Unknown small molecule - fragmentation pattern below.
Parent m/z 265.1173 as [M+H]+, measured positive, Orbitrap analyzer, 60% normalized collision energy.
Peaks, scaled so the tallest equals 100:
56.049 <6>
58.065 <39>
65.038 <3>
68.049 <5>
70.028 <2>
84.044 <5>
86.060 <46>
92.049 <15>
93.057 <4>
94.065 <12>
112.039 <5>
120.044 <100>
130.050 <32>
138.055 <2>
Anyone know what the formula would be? C13H16N2O4
Detected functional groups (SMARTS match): carboxylic acid, amide, pyridine, morpholine
Any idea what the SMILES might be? O=C(O)CC1COCCN1C(=O)Cc1ccncc1
